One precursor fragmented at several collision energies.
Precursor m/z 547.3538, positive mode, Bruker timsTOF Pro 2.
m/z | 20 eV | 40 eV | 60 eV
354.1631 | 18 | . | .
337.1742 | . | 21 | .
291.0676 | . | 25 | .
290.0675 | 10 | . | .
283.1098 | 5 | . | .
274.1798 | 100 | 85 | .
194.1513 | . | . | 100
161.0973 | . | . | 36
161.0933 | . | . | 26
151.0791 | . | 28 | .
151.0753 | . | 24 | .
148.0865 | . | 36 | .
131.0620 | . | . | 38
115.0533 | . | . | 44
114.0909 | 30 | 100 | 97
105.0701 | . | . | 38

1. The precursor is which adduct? [2M+H]+
2. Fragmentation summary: 274.1798 C17H24NO2+; 161.0973 C11H13O+; 151.0753 C9H11O2+; 148.0865 C10H12O+; 115.0533 C9H7+; 114.0909 C6H12NO+; 105.0701 C8H9+
3. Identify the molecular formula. C17H23NO2
4. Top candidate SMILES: CC1(C)CC1C(=O)NC1(c2ccccc2)CCOCC1
